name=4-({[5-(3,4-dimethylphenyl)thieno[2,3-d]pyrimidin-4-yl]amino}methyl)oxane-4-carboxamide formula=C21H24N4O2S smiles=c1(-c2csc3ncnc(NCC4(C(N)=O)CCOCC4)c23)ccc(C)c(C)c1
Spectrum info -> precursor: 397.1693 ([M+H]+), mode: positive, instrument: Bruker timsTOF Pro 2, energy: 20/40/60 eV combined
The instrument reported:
peak_mz <- c(97.0651, 208.0998, 226.0586, 241.0799, 253.0672, 256.0908, 268.0908, 270.0897, 322.1380, 324.1179, 352.1485, 354.1482, 380.1431, 397.1700)
y <- c(4, 4, 4, 6, 4, 13, 61, 5, 5, 3, 27, 2, 2, 100)
